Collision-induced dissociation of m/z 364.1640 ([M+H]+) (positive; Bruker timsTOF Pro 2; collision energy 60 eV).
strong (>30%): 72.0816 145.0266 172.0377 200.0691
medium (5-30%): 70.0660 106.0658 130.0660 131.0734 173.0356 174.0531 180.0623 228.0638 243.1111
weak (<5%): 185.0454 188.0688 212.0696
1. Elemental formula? C19H20F3N3O
2. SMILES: CN(CCc1ccccn1)C1CCN(c2ccc(C(F)(F)F)cc2)C1=O
